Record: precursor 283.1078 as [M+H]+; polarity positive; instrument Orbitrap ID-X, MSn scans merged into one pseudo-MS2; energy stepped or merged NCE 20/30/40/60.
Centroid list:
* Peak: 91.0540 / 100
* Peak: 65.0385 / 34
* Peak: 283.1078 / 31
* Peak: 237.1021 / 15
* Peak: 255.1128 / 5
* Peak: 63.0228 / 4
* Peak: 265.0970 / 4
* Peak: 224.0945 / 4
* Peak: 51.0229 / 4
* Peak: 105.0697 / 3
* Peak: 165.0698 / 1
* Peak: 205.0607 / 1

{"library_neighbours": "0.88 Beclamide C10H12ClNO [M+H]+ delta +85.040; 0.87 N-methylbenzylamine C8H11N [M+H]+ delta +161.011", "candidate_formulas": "C16H14N2O3 (+0.3 ppm), C9H20ClN4O2P (-2.5 ppm), C11H17F3N2OS (-3.0 ppm), C10H20Cl2N4O (-3.2 ppm), C11H14F4N2O2 (+4.9 ppm); 17 CHNOPSFCl formulas within 5 ppm", "formula": "C16H14N2O3", "precursor_ion": "C16H15N2O3+", "class": "Indazoles", "smiles": "O=C(O)COc1nn(Cc2ccccc2)c2ccccc12", "name": "bendazac"}
